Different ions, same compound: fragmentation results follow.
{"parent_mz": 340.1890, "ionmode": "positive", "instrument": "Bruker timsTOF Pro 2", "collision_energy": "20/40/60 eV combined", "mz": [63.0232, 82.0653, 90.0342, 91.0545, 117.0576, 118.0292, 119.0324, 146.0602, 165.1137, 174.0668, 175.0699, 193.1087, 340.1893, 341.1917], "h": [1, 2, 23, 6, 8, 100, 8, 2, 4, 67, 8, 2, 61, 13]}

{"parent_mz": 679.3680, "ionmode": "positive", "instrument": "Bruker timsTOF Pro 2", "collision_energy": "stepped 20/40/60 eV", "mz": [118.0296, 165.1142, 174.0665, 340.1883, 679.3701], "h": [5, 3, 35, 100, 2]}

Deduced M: 339.1817 from 340.1890 as [M+H]+; 339.1804 from 679.3680 as [2M+H]+.
Question: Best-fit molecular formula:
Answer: C17H21N7O
Question: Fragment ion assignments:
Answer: from the [M+H]+ precursor, 174.0668 C9H8N3O+; 165.1137 C8H13N4+; 90.0342 C6H4N+
Question: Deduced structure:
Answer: CCn1nnc2cc(C(=O)N3CCC(c4nncn4C)CC3)ccc21
